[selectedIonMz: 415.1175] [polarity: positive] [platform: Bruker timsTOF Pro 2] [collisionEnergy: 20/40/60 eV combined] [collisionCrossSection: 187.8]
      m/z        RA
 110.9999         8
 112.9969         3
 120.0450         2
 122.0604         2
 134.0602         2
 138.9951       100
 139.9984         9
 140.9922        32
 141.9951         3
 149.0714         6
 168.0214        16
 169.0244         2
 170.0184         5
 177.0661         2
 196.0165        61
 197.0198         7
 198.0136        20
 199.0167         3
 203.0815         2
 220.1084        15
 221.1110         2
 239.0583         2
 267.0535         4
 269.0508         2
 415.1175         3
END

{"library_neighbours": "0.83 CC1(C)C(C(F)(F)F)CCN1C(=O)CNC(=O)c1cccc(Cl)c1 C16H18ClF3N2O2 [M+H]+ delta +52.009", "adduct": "[M+H]+", "formula": "C20H19ClN4O4", "fragments": "196.0165 C9H7ClNO2+; 168.0214 C8H7ClNO+; 138.9951 C7H4ClO+", "smiles": "COc1ccccc1-c1noc(C(C)NC(=O)CNC(=O)c2ccccc2Cl)n1"}
